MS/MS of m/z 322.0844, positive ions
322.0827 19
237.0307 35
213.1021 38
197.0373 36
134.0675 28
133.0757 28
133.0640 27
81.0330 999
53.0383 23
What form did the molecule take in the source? [M+H]+
Q: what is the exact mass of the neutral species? 321.0783
Which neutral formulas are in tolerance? C15H8FN7O (-1.0 ppm), C16H16ClNO4 (+1.1 ppm), C11H19ClF3NO2S (-1.8 ppm), C14H15N3O4S (-3.7 ppm); 32 CHNOPSFCl formulas within 5 ppm
Assigned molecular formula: C14H15N3O4S
Report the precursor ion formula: C14H16N3O4S+
Tentative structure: CN1c2ccccc2N(CC(=O)NCc2ccco2)S1(=O)=O
MS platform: Orbitrap ID-X
Collision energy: 20% (normalized)
